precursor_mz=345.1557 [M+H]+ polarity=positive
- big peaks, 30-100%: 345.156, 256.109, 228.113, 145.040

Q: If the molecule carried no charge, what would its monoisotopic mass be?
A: 344.1485
Q: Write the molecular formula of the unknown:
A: C17H20N4O4
Q: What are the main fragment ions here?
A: 256.109 C14H14N3O2+; 228.113 C13H14N3O+; 145.040 C8H5N2O+
Q: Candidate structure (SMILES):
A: COC(=O)CNC(=O)C1(NC(=O)c2ccc3[nH]ncc3c2)CCCC1
Q: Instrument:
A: Bruker timsTOF Pro 2
Q: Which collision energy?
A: 20 eV
Q: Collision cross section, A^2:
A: 198.2
